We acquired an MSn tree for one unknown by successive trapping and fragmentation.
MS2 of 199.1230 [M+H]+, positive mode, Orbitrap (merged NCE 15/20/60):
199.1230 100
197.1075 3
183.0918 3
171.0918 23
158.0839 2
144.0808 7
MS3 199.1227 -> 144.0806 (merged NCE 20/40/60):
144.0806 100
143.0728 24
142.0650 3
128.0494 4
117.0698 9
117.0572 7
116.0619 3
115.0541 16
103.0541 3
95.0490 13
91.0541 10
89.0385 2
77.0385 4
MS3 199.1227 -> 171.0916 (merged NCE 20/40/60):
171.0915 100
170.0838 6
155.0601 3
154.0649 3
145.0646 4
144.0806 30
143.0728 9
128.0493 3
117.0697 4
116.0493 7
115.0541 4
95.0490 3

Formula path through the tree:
C13H15N2+ -(C3H5N)-> C10H10N+
C13H15N2+ -(C2H4)-> C11H11N2+
Formula: C13H14N2
Class: Organoheterocyclic compounds > Quinolines and derivatives > Benzoquinolines
Name: Tacrine
Smiles: Nc1c2c(nc3ccccc13)CCCC2
